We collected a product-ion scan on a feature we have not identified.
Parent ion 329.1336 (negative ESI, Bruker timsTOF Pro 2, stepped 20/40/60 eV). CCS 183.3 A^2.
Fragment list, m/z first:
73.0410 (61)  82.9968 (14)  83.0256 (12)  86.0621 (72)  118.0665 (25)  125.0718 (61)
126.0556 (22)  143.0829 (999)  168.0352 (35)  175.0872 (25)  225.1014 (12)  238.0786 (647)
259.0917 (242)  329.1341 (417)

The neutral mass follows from [M-H]- as 329.1336 + 1.0073 = 330.1409 Da.
Elemental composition C18H22N2O2S (+2.1 ppm, RDBE 9), picked from 58 formulas within 10 ppm.
Breaking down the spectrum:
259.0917 C14H15N2OS-, loss of C4H6O
238.0786 C11H14N2O2S-, loss of C7H7
168.0352 C7H8N2OS-, loss of C11H13O
143.0829 C6H11N2O2-, loss of C12H10S
125.0718 C6H9N2O-, loss of C12H12OS
86.0621 C4H8NO-, loss of C14H13NOS
73.0410 C2H5N2O-, loss of C16H16OS
Observed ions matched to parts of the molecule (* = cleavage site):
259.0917 *NCC(=O)NC(Cc1ccccc1)c1cccs1
238.0786 *C(NC(=O)CNC(=O)CCC)c1cccs1
168.0352 *NCC(=O)NC(*)c1cccs1
143.0829 *NC(=O)CNC(=O)CCC
Spectrum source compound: CCCC(=O)NCC(=O)NC(Cc1ccccc1)c1cccs1, C18H22N2O2S.
